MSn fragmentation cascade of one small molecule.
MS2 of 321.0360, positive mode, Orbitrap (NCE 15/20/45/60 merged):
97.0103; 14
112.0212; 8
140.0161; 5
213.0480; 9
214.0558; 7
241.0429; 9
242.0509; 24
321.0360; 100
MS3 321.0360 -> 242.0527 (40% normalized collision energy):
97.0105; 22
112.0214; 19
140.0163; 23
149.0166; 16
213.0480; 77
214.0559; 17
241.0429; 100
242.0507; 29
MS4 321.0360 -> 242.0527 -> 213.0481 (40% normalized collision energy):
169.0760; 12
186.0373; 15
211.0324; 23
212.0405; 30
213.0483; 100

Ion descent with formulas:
C14H13N2O3S2+ -(CH3O2S)-> C13H10N2OS+ -(CHO)-> C12H9N2S+
- Ionized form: [M+H]+
- Composition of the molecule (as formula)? C14H12N2O3S2
- Best-matching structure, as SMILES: c1(Nc2nc(-c3ccoc3)cs2)ccc(S(C)(=O)=O)cc1
